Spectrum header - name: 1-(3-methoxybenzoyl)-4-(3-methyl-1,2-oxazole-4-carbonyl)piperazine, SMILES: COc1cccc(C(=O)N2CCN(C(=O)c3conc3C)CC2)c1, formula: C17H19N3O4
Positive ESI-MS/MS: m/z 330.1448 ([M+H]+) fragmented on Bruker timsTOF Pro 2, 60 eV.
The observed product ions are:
moderate (5 to 30%): 135.0441 [C8H7O2+] 82.0293 [C4H4NO+] 79.0548 [C6H7+]
intense (over 30%): 77.0392 [C6H5+] 92.0263 107.0493 [C7H7O+]
